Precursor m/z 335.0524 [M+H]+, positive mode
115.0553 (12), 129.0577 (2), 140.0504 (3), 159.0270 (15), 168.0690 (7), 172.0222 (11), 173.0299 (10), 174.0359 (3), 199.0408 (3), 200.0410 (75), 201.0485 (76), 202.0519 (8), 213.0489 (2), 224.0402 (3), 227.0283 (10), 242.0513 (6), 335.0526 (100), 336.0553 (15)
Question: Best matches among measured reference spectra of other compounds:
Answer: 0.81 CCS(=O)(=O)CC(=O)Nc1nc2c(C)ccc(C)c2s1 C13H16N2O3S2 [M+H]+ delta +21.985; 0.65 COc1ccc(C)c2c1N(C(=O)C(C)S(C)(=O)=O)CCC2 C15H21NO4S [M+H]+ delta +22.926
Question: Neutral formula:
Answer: C15H14N2O3S2
Question: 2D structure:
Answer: CCS(=O)(=O)CC(=O)Nc1nc2c(ccc3ccccc32)s1
Question: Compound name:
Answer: 2-(ethanesulfonyl)-N-{naphtho[1,2-d][1,3]thiazol-2-yl}acetamide
Question: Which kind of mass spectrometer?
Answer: Bruker timsTOF Pro 2
Question: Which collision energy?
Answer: stepped 20/40/60 eV
Question: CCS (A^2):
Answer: 250.2
